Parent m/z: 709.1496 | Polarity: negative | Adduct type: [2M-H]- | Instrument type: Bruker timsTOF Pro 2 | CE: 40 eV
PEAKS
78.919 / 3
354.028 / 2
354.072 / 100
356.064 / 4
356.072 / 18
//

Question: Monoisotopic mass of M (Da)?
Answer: 355.0783
Question: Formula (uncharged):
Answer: C16H22BrNO3
Question: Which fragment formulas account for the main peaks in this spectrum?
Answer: 354.072 C16H21BrNO3-; 78.919 Br-
Question: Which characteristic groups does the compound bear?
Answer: carboxylic acid; alcohol; tertiary amine; benzene ring; pyrrolidine; aryl bromide
Question: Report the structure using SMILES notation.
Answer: CCCC1(CO)CCN(Cc2ccc(C(=O)O)cc2Br)C1
Question: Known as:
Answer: 3-bromo-4-{[3-(hydroxymethyl)-3-propylpyrrolidin-1-yl]methyl}benzoic acid
